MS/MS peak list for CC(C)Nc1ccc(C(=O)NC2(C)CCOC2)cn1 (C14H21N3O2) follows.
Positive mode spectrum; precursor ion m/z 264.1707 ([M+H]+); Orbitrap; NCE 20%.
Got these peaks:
113.0957 [9]
121.0393 [5]
139.0863 [3]
222.1236 [16]
264.1705 [100]
